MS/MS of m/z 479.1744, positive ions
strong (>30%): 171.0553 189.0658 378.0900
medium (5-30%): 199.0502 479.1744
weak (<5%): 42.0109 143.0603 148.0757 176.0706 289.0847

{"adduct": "[M+H]+", "candidate_formulas": "C25H26N4O4S (-0.7 ppm), C17H25ClF6N6O (-2.4 ppm), C12H31ClN10O4S2 (+2.4 ppm), C25H23FN4O5 (+3.9 ppm); 160 CHNOPSFCl formulas within 5 ppm", "formula": "C25H26N4O4S", "groups": "amide; methoxy; thioether; benzene ring; indole; pyrimidine", "smiles": "COc1ccc(C)cc1-n1c(SCC(=O)NCC2CCCO2)nc2c([nH]c3ccccc32)c1=O", "instrument": "Orbitrap ID-X", "collision_energy": "NCE 15/20/60 merged"}
